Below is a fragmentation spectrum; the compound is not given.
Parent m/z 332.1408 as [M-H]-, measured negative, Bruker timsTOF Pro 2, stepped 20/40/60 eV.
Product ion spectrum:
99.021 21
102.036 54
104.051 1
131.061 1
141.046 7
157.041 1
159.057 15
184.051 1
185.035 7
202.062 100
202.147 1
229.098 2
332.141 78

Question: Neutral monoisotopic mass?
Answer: 333.1477
Question: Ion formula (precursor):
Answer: C20H18N3O2-
Question: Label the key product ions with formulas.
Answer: 202.062 C10H8N3O2-; 185.035 C10H5N2O2-; 159.057 C9H7N2O-; 141.046 C9H5N2-; 102.036 C7H4N-; 99.021 C3H3N2O2-
Question: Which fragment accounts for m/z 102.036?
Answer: C7H4N-
Question: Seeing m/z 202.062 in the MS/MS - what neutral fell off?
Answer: C10H10
Question: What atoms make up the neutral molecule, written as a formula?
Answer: C20H19N3O2
Question: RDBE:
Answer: 13
Question: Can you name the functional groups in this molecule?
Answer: amide, nitrile, benzene ring
Question: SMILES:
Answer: C(=O)(NCC(=O)NC1(C)Cc2ccccc2C1)c1ccc(C#N)cc1
